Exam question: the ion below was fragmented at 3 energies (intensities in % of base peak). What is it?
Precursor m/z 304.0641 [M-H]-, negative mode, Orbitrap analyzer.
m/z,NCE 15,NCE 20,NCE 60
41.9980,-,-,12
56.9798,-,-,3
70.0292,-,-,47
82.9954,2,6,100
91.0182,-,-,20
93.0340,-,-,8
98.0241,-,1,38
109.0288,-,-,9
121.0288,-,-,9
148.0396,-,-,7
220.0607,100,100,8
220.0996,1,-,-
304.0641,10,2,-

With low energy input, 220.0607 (C11H10NO4-) is the prominent product ion; with high energy input, 82.9954 (C4H3S-) is.
1. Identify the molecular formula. C15H15NO4S
2. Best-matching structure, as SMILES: CC(O)(CNC(=O)c1ccc2c(c1)OCO2)c1cccs1
